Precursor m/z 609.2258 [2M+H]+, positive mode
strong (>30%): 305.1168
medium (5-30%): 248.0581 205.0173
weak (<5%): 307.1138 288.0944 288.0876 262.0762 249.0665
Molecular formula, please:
C15H17ClN4O
Structural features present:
amide; secondary amine; benzene ring; piperazine; pyrazole; aryl chloride
Please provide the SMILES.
c1ccc(-n2ccc(C(=O)N3CCNC(C)C3)n2)cc1Cl
Which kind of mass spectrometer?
Bruker timsTOF Pro 2
Energy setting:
40 eV
Collision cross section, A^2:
240.9
